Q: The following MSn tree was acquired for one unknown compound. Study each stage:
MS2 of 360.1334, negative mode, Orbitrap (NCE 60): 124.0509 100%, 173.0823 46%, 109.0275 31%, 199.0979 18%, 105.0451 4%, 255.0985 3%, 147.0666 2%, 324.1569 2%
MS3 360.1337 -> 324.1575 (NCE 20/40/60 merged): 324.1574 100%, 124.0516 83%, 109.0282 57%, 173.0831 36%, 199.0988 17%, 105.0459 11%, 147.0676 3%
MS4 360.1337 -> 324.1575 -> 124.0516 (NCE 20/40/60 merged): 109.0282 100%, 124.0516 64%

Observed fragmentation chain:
C16H19ClN7O- -(ClH)-> C16H18N7O- -(C11H12N4)-> C5H6N3O-
Precursor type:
[M+Cl]-
Chemical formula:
C16H19N7O
Give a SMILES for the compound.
n1cnc2cc(C)[nH]c2c1N1CCN(c2cc(OC)ncn2)CC1
